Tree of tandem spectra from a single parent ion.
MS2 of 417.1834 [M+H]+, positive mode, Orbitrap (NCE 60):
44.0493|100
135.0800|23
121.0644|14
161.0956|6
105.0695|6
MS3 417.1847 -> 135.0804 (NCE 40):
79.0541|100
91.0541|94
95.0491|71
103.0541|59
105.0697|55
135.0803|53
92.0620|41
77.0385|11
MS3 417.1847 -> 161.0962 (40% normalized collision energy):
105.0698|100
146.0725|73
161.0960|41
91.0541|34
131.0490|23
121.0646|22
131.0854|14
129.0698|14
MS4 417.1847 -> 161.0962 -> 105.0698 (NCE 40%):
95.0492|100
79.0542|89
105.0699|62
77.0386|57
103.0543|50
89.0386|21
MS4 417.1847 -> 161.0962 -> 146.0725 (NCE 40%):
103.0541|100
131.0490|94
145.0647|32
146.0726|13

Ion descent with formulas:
C22H29N2O4S+ -(C13H18N2O3S)-> C9H11O+
C22H29N2O4S+ -(C11H16N2O3S)-> C11H13O+ -(C3H4O)-> C8H9+
C22H29N2O4S+ -(C11H16N2O3S)-> C11H13O+ -(CH3)-> C10H10O+
Question: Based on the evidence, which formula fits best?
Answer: C22H28N2O4S
Question: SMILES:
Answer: CCS(=O)(=O)c1ccc(C(C)NC(=O)N2CCCc3cc(OC)ccc3C2)cc1
